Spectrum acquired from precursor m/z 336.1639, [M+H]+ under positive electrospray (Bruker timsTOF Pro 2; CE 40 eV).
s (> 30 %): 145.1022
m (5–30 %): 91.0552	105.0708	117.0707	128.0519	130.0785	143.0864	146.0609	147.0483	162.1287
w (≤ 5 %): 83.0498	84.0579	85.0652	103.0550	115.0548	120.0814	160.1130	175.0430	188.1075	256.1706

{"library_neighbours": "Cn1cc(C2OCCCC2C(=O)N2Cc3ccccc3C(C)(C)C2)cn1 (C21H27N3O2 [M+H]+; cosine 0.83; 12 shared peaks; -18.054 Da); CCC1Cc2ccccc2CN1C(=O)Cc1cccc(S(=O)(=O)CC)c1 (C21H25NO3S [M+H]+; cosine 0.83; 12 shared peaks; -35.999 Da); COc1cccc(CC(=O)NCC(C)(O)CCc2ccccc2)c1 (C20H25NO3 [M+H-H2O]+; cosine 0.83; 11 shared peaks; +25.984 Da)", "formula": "C18H25NO3S", "fragments": "162.1287 C11H16N+; 145.1022 C11H13+; 117.0707 C9H9+", "diagnostic_ions": "91.0552 = benzyl/tropylium", "smiles": "CC1CC(c2ccccc2)CN1C(=O)CC1(CS(C)(=O)=O)CC1", "name": "2-[1-(methanesulfonylmethyl)cyclopropyl]-1-(2-methyl-4-phenylpyrrolidin-1-yl)ethan-1-one"}
